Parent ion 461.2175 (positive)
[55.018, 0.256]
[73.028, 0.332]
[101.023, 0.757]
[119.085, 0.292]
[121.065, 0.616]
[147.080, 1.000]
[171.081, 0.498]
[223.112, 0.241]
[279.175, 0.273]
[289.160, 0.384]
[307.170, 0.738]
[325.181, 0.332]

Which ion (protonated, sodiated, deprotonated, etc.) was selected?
[M+H]+
Possible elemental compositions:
C25H32O8 (+1.1 ppm), C17H27F3N10S (+2.0 ppm), C19H28N10O2S (-3.3 ppm); 96 CHNOPSFCl formulas within 5 ppm
Which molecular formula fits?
C25H32O8
Fragment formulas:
307.170 C21H23O2+, 171.081 C12H11O+, 147.080 C10H11O+, 121.065 C8H9O+, 101.023 C4H5O3+
Which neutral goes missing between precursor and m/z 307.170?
C4H10O6
What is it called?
Prednisolone hemisuccinate
Canonical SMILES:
O=C(O)CCC(=O)OCC(=O)C1(O)CCC2C3CCC4=CC(=O)C=CC4(C)C3C(O)CC21C
Instrument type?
Orbitrap ID-X
Energy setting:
NCE 15/20/60 merged
